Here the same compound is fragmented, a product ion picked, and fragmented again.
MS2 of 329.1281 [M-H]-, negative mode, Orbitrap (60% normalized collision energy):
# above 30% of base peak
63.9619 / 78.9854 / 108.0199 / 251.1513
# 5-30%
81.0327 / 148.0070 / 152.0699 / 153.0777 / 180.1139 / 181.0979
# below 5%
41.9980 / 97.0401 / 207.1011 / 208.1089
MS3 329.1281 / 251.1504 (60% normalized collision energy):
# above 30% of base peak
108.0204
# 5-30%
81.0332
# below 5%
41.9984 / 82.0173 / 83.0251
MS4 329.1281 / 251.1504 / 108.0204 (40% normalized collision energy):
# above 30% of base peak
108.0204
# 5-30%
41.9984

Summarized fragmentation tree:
C13H21N4O4S-, minus CH2O2S gives C12H19N4O2-, minus C8H17NO gives C4H2N3O-
FORMULA	C13H22N4O4S
SMILES	CN(CC(=O)Nc1cnn(CC2CCOCC2)c1)S(C)(=O)=O
